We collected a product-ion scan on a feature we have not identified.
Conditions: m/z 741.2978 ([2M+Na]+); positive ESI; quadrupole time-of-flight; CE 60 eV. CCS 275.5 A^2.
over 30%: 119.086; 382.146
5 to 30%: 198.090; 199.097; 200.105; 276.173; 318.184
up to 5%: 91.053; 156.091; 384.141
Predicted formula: C20H25NO3S. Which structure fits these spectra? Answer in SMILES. Cc1ccc(C)c(CS(=O)(=O)CC(=O)Nc2cccc(C(C)C)c2)c1.
